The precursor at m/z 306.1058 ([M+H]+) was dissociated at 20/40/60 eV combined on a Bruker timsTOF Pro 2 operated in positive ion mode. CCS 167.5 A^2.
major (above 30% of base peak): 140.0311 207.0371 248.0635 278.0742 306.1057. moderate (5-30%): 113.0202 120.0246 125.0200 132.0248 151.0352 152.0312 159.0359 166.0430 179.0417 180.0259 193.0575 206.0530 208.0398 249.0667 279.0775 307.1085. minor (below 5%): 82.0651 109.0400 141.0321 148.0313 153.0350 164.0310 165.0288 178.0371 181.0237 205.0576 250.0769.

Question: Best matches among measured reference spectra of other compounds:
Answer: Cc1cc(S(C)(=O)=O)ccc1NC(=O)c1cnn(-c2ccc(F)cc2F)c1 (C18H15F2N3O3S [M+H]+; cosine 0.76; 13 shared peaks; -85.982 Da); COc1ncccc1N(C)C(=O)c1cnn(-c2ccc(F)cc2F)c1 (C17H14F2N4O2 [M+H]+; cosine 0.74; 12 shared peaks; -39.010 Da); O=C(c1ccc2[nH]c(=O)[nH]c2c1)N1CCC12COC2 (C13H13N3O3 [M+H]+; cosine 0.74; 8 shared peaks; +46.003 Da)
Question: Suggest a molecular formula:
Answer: C15H13F2N3O2
Question: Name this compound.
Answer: 1-[1-(2,4-difluorophenyl)-1H-pyrazole-4-carbonyl]-6-oxa-1-azaspiro[3.3]heptane
Question: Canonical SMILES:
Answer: O=C(c1cnn(-c2ccc(F)cc2F)c1)N1CCC12COC2
